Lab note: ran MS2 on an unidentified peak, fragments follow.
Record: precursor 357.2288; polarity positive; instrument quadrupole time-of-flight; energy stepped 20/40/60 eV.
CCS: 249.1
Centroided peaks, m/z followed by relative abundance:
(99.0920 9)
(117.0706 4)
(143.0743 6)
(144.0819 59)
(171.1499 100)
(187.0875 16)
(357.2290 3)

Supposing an [M+H]+ ion, M works out to 357.2288 - 1.0073 = 356.2215 Da.
33 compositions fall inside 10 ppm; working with C20H28N4O2 (+0.8 ppm; RDBE 9).
How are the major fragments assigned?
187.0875 C11H11N2O+, loss of C9H18N2O
171.1499 C9H19N2O+, loss of C11H10N2O
144.0819 C10H10N+, loss of C10H19N3O2
143.0743 C10H9N+, loss of C10H20N3O2
99.0920 C5H11N2+, loss of C15H18N2O2
Thus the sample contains N-[2-(1H-indol-2-yl)ethyl]-4-(oxan-4-yl)piperazine-1-carboxamide (C20H28N4O2), drawn as C1CN(C2CCOCC2)CCN1C(=O)NCCc1cc2ccccc2[nH]1.
